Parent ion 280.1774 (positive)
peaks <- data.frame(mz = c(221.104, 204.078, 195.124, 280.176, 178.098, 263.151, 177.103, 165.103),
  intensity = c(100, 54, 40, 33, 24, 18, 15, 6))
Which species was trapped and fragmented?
[M+H]+
Neutral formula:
C13H21N5O2
Deduce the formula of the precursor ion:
C13H22N5O2+
Major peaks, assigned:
263.151 C13H19N4O2+; 221.104 C10H13N4O2+; 204.078 C10H10N3O2+; 195.124 C9H15N4O+; 178.098 C9H12N3O+
Ring/double-bond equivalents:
6
Annotation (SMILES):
CC(C)NC(=O)N1CCCC(c2cc(C(N)=O)[nH]n2)C1
Which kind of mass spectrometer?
Bruker timsTOF Pro 2
Which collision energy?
20 eV
CCS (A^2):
167.7
